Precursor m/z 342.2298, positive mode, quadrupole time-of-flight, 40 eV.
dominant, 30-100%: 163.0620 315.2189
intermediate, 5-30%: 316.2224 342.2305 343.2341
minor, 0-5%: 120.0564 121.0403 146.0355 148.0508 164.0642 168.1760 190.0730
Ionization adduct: [M+H]+. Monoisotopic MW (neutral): 341.2216. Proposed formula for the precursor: C19H28N5O+. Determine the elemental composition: C19H27N5O. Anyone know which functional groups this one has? amide; pyridine. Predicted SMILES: CCC(C)(C)C1CCC(NC(=O)c2ccnc(-n3cncn3)c2)CC1. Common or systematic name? N-[4-(2-methylbutan-2-yl)cyclohexyl]-2-(1H-1,2,4-triazol-1-yl)pyridine-4-carboxamide.
